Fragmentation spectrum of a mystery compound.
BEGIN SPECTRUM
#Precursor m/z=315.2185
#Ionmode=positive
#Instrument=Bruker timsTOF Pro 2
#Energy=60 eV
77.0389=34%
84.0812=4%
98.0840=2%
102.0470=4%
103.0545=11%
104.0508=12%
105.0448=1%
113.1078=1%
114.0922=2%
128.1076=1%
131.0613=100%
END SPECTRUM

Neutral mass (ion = [M+H]+): 315.2185 - 1.0073 = 314.2112 Da.
10 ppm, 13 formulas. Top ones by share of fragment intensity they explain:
C18H26N4O +1.8 ppm, 100%
C15H27FN4O2 -1.8 ppm, 35%
C11H23FN10 +6.7 ppm, 42%
C18H26N4O accounts for the largest share of fragment intensity and is selected (+1.8 ppm, RDBE 8).
Fragment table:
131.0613 C8H7N2+, loss of C10H20N2O
84.0812 C5H10N+, loss of C13H17N3O
77.0389 C6H5+, loss of C12H22N4O; phenyl
Possible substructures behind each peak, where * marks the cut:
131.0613 *Cc1ccc2cn[nH]c2c1
The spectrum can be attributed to 6-{[(2S)-2-methyl-4-(oxan-4-yl)piperazin-1-yl]methyl}-1H-indazole, C18H26N4O, CC1CN(C2CCOCC2)CCN1Cc1ccc2cn[nH]c2c1.
